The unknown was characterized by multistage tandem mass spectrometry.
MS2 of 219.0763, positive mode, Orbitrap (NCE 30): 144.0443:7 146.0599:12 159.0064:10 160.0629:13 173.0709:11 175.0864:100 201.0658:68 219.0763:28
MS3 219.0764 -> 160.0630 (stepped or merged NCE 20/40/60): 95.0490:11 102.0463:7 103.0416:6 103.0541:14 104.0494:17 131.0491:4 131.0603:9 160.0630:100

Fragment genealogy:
C11H11N2O3+ -(C2H3O2)-> C9H8N2O+
Adduct: [M+H]+
Formula: C11H10N2O3
Smiles: Cn1nc(CC(=O)O)c2ccccc2c1=O
